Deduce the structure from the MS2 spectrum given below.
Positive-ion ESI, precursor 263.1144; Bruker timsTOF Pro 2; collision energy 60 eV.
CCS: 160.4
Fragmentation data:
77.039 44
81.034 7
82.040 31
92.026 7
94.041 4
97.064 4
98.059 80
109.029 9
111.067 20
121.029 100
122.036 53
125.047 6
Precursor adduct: [M+H]+. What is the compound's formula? C12H14N4O3. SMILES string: COc1ccccc1OCC(=O)Nc1n[nH]c(C)n1. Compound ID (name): 2-(2-methoxyphenoxy)-N-(5-methyl-1H-1,2,4-triazol-3-yl)acetamide.
